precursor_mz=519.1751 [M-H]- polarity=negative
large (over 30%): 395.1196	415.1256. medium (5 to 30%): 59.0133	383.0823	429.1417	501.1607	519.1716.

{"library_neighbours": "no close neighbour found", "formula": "C26H27F3N2O6", "precursor_ion": "C26H26F3N2O6-", "fragments": "59.0133 C2H3O2-", "class": "N-alkylindoles", "name": "Tezacaftor", "smiles": "CC(C)(CO)c1cc2cc(NC(=O)C3(c4ccc5c(c4)OC(F)(F)O5)CC3)c(F)cc2n1CC(O)CO", "instrument": "Orbitrap ID-X", "collision_energy": "NCE 30"}
